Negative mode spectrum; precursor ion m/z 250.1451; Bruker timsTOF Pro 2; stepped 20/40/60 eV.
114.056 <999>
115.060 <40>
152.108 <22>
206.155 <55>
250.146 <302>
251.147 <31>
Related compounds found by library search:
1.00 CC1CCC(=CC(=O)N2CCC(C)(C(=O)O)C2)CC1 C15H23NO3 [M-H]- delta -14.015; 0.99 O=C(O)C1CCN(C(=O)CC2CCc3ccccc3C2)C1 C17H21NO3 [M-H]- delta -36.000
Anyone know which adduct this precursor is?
[M-H]-
What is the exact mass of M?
251.1521
Neutral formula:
C14H21NO3
Main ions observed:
206.155 C13H20NO-, 114.056 C5H8NO2-
Putative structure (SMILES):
CC1CCC(=CC(=O)N2CCC(C(=O)O)C2)CC1
Can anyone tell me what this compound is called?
1-[2-(4-methylcyclohexylidene)acetyl]pyrrolidine-3-carboxylic acid
